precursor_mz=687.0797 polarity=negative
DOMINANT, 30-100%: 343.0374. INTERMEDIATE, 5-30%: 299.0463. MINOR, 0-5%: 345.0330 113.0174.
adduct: [2M-H]-
formula: C14H11F3N2O3S
precursor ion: C28H21F6N4O6S2-
smiles: O=C(Cc1ccccc1C(F)(F)F)NCc1nc(C(=O)O)cs1
instrument: Bruker timsTOF Pro 2
collision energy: 20 eV
ccs: 250.6
